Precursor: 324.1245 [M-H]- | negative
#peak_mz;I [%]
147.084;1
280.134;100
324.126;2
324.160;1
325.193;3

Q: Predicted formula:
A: C19H19NO4
Q: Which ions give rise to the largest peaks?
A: 280.134 C18H18NO2-
Q: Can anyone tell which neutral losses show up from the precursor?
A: CO2 (carbon dioxide) to 280.134
Q: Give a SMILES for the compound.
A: CC1(C)COc2c(C(=O)Nc3cccc(CC(=O)O)c3)cccc21
Q: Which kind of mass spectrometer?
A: Bruker timsTOF Pro 2
Q: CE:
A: 20 eV
Q: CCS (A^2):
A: 192.2
